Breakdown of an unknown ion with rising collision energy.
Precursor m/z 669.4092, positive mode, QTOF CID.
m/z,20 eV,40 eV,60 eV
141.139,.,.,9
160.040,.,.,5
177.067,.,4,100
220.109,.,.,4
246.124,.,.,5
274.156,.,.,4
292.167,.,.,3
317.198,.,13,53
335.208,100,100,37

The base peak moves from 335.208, C17H27N4O3+, at the lowest energy to 177.067, C9H9N2O2+, at the highest.
Which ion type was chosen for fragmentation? [2M+H]+
Which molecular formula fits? C17H26N4O3
Which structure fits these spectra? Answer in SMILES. C(N)(=O)NCc1ccc(C(=O)N2CCN(CC(C)(C)O)CC2)cc1
